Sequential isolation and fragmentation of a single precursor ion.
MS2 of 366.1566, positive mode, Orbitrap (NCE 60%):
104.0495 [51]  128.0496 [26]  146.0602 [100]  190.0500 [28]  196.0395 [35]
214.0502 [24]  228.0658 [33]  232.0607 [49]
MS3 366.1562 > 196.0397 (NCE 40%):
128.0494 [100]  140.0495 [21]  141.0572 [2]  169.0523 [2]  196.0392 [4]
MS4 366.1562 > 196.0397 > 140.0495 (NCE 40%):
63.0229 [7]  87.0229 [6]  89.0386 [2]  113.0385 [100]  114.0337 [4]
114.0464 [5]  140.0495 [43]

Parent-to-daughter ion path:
C19H20N5O3+ -(C7H14N4O)-> C12H6NO2+ -(C2O2)-> C10H6N+
1. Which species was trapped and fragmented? [M+H]+
2. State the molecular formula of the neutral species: C19H19N5O3
3. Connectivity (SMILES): COc1cc(=O)n(-c2ccccc2)cc1C(=O)N1CCC(n2nccn2)C1
